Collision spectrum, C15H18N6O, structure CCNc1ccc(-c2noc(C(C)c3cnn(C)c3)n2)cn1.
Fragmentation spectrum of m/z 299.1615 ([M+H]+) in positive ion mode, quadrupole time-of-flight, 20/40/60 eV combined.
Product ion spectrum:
LARGE, >30% | 299.1629; 120.0561; 148.0873
MEDIUM, 5-30% | 103.0295; 109.0764; 136.0510; 164.0829
SMALL, <5% | 271.1308; 135.0665; 163.0982; 134.0592
CCS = 182.9
